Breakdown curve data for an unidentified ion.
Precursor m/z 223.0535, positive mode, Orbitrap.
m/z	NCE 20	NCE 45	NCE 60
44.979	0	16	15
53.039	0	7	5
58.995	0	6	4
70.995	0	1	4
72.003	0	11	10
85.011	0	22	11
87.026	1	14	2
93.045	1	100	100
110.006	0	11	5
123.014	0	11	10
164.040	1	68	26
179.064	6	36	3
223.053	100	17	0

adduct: [M+H]+
formula: C10H10N2O2S
smiles: CCc1nc(-n2cccc2)sc1C(=O)O
